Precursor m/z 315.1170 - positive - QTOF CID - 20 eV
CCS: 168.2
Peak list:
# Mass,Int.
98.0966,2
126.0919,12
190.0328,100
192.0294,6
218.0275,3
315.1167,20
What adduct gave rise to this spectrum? [M+H]+. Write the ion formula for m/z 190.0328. C10H8NOS+. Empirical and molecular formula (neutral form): C17H18N2O2S. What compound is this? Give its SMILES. O=C1CCC2(C(=O)N3CC4CCC3C4)Sc3ccccc3N12.
